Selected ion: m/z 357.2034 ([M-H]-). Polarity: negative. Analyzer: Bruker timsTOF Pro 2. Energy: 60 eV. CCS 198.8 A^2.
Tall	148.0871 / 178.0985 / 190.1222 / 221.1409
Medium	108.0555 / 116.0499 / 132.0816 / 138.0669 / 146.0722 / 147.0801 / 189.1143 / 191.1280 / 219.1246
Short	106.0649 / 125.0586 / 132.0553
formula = C18H26N6O2
groups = amide, methoxy, pyrrolidine, pyrazole
smiles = CCn1cc(CC(=O)N2CC(c3nc(COC)n[nH]3)C(C3CC3)C2)cn1
